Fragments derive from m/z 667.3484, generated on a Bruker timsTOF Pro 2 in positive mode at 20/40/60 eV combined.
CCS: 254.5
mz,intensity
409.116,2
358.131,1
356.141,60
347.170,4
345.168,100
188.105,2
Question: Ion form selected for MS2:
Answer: [2M+Na]+
Question: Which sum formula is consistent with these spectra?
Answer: C19H22N4O
Question: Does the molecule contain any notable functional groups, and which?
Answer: amide; benzene ring; indole; piperidine; pyrazole
Question: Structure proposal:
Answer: Cc1cc(C)n(C2CCCN(C(=O)c3ccc4cc[nH]c4c3)C2)n1
Question: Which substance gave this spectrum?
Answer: 6-[3-(3,5-dimethyl-1H-pyrazol-1-yl)piperidine-1-carbonyl]-1H-indole
